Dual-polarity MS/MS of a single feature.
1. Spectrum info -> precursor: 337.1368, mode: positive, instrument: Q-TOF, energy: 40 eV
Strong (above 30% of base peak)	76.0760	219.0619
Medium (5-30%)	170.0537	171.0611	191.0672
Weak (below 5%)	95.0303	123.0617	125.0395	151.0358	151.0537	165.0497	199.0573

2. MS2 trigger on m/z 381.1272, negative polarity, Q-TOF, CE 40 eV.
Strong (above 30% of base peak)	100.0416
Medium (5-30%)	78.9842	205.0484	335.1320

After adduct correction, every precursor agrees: 336.1295 from 337.1368 as [M+H]+; 336.1290 from 381.1272 as [M+HCOO]-.
What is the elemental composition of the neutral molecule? C17H18F2N2O3
Annotate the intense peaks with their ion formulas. from the [M+H]+ precursor, 219.0619 C13H9F2O+; 191.0672 C12H9F2+; 76.0760 C3H10NO+
SMILES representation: CC(CO)NC(=O)NCc1ccc(Oc2ccccc2F)c(F)c1
Library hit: 1-{[3-fluoro-4-(2-fluorophenoxy)phenyl]methyl}-3-(1-hydroxypropan-2-yl)urea
